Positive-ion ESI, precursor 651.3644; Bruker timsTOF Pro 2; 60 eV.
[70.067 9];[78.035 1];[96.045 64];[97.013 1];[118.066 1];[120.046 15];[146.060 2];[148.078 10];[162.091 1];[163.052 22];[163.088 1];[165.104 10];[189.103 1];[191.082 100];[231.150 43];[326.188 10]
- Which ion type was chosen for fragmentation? [2M+H]+
- What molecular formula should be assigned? C19H23N3O2
- Formula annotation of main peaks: 231.150 C14H19N2O+, 191.082 C10H11N2O2+, 96.045 C5H6NO+
- Class-specific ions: 70.067 = pyrrolinium (proline/pyrrolidine immonium)
- Suggested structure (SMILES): CCCc1ccccc1NC(=O)N1CCC(Oc2cccnc2)C1
